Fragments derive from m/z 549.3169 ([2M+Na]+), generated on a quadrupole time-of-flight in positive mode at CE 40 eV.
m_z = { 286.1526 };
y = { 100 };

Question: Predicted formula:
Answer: C14H21N3O2
Question: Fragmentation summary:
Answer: 286.1526 C14H21N3NaO2+
